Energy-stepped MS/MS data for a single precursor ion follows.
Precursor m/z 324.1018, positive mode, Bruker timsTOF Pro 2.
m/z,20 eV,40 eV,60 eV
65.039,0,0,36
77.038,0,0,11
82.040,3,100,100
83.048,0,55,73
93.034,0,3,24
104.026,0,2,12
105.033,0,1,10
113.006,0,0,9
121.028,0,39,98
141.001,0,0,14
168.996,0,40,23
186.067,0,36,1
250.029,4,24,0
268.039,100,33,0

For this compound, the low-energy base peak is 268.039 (C10H10N3O4S+) and the high-energy base peak is 82.040 (C3H4N3+).
1. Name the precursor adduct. [M+H]+
2. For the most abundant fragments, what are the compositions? 268.039 C10H10N3O4S+, 250.029 C10H8N3O3S+, 168.996 C7H5O3S+, 141.001 C6H5O2S+, 121.028 C7H5O2+, 93.034 C6H5O+, 82.040 C3H4N3+, 77.038 C6H5+
3. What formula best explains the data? C14H17N3O4S
4. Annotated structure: c1nn(C(C)(C)C)cc1NS(=O)(=O)c1ccc(C(=O)O)cc1
